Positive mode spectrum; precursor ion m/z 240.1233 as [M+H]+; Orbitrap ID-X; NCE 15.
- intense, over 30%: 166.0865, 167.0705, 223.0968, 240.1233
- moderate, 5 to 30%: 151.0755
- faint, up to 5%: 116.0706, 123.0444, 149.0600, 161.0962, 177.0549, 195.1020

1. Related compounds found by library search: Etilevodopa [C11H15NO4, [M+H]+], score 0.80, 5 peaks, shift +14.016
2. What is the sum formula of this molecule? C12H17NO4
3. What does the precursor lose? H3N (ammonia) to 223.0968
4. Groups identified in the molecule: ester, phenol, primary amine, benzene ring
5. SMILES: CCOC(=O)C(C)(N)Cc1ccc(O)c(O)c1
6. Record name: Methyldopate
